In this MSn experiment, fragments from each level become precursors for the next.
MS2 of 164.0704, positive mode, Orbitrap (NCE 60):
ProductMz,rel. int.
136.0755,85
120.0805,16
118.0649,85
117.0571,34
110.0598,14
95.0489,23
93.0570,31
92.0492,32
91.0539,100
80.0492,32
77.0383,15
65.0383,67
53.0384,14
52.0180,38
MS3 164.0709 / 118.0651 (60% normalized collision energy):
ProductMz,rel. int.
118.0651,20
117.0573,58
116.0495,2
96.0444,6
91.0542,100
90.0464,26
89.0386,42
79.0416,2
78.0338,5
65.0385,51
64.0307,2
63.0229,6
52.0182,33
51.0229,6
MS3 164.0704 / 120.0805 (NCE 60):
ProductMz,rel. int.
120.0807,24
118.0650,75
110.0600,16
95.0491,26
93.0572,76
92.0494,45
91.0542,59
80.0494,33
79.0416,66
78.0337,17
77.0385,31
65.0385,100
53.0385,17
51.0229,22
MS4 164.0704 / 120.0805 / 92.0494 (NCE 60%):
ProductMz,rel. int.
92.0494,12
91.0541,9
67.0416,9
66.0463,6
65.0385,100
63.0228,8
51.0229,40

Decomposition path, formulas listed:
C9H10NO2+, minus CH2O2 gives C8H8N+
C9H10NO2+, minus CO2 gives C8H10N+, minus C2H4 gives C6H6N+
- What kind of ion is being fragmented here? [M+H]+
- Neutral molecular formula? C9H9NO2
- Chemical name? 5-cyclopropylnicotinic acid
- Candidate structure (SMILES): O=C(O)c1cncc(C2CC2)c1
